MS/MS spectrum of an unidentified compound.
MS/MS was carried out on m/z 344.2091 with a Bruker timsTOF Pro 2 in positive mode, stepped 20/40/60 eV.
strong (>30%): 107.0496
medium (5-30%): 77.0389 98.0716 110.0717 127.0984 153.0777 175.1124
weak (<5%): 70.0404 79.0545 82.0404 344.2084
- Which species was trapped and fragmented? [M+H]+
- Computed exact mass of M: 343.2008
- Formula, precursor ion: C18H26N5O2+
- For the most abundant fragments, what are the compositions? 153.0777 C6H9N4O+, 127.0984 C5H11N4+, 107.0496 C7H7O+
- Label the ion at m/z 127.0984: C5H11N4+
- Neutral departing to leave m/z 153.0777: C12H17NO
- Substructure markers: 107.0496 = hydroxybenzyl, 77.0389 = phenyl
- Elemental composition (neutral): C18H25N5O2
- Anyone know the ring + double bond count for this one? 9
- What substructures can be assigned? urea; benzene ring
- Structure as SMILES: CCn1cnnc1CNC(=O)NCc1ccc(OC2CCCC2)cc1
- Name: 1-{[4-(cyclopentyloxy)phenyl]methyl}-3-[(4-ethyl-4H-1,2,4-triazol-3-yl)methyl]urea
